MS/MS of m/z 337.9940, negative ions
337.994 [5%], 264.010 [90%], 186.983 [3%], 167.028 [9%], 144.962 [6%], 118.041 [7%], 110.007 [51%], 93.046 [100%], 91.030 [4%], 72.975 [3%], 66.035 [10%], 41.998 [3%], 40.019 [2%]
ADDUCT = [M-H]-
FORMULA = C14H11Cl2N3OS
FRAGMENTS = 186.983 C7H5Cl2N2-; 167.028 C7H7N2OS-; 144.962 C6H3Cl2-; 110.007 C5H4NS-; 72.975 C2HOS-
GROUPS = amide; thioether; benzene ring; pyridine; aryl chloride
SMILES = c1(Cl)cc(C=NNC(=O)CSc2ccccn2)ccc1Cl
INSTRUMENT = Orbitrap ID-X, MSn scans merged into one pseudo-MS2
COLLISION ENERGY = merged NCE 20/30/40/60
